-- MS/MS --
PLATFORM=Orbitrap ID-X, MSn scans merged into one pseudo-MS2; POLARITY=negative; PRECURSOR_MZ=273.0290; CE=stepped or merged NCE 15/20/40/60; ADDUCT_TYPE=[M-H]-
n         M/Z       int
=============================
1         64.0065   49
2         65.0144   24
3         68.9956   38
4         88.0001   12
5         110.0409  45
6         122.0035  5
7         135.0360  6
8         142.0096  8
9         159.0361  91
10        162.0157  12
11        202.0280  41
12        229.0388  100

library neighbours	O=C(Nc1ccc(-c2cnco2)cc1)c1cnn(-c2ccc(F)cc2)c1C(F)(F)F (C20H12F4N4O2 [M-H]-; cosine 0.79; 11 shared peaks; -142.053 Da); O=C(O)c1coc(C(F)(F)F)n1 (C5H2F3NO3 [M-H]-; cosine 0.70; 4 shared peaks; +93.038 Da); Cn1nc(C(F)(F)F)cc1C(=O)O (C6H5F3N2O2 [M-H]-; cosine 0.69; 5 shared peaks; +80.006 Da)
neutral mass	274.0365
formula	C11H6F4N2O2
precursor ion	C11H5F4N2O2-
fragments	229.0388 C10H5F4N2-; 159.0361 C9H4FN2-; 64.0065 C3N2-
neutral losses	CO2 (carbon dioxide) to 229.0388
groups	carboxylic acid; benzene ring; pyrazole; trifluoromethyl; aryl fluoride
smiles	O=C(O)c1cnn(-c2ccc(F)cc2)c1C(F)(F)F
